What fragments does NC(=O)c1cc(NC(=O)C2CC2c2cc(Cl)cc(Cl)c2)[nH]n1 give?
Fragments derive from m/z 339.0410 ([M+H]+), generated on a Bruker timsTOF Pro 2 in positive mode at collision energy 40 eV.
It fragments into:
178.019 100
184.993 66 C9H7Cl2+
212.988 52 C10H7Cl2O+
150.023 40 C9H7Cl+
149.016 26 C9H6Cl+
268.029 23
110.035 22 C4H4N3O+
136.014 18 C5H2N3O2+
322.016 15 C14H10Cl2N3O2+
304.006 11 C14H8Cl2N3O+
241.043 10
206.071 9
213.034 8
177.057 7
178.067 7
205.065 6
186.025 6
115.054 4 C9H7+
187.021 3
81.009 3
CCS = 282.3
